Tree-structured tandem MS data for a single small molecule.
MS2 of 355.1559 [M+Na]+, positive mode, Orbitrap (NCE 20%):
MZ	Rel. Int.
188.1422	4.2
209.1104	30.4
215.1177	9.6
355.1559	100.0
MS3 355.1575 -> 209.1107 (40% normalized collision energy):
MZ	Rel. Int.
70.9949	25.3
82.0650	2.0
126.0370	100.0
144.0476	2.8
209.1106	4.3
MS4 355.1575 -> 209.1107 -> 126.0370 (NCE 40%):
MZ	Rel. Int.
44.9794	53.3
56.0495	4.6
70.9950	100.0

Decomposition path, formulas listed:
C17H24N4NaOS+ -(C6H7N2NaO)-> C11H17N2S+ -(C5H9N)-> C6H8NS+
1. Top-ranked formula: C17H24N4OS
2. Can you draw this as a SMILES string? CCc1nc(CN2CCCCC2c2nnc(C3CCC3)o2)cs1
